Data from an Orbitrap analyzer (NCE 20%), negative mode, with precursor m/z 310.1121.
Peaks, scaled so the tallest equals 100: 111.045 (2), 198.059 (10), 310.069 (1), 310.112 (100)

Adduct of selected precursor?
[M-H]-
Give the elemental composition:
C15H21NO4S
Going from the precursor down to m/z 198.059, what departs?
C6H8O2
RDBE:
6
Which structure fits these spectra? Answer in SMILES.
O=S(=O)(NC1CCC(C(=O)O)C1)c1ccc(C(C)C)cc1
